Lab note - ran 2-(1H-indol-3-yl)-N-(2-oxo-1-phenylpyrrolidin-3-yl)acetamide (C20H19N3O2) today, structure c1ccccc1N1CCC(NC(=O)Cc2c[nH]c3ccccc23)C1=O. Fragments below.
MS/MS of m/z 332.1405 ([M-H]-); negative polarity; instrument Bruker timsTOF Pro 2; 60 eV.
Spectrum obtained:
strong (>30%): 92.050 [C6H6N-] 116.051 [C8H6N-] 128.051 [C9H6N-] 130.066 [C9H8N-]
weak (<5%): 70.030 [C3H4NO-] 156.082
